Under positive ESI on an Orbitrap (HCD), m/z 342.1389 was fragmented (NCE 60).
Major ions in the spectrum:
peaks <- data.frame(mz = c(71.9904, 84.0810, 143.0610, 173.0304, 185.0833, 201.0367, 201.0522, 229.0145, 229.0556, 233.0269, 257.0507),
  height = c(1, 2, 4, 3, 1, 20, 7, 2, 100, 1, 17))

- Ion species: [M+H]+
- What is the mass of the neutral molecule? 341.1310
- What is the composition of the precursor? C17H20N5OS+
- The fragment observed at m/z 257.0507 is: C12H9N4OS+
- Losses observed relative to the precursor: C5H11N (piperidine) to 257.0507
- What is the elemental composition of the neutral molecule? C17H19N5OS
- DBE: 11
- Elucidated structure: Cn1c2ccccc2c2nnc(SCC(=O)N3CCCCC3)nc21
